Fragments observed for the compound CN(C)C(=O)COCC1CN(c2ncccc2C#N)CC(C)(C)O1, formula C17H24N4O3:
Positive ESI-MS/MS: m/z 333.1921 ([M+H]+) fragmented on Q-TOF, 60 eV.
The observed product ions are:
[78.034, 201] [103.030, 1000] [105.045, 385] [131.061, 182] [132.056, 511] [144.056, 301] [146.072, 177] [157.066, 247] [158.072, 712] [169.077, 190] [170.073, 405] [186.103, 196]
